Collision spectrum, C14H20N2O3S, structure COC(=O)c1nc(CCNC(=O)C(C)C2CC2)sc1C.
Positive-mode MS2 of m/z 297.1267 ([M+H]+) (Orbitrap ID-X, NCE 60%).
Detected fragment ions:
44.9792=3.8 61.0104=6.6 69.0696=5.3 70.9947=26.5 79.0209=5.5 98.9896=24.3 152.0276=3.9 158.0269=7.0 170.0271=100.0 187.0538=2.9 213.0332=9.8
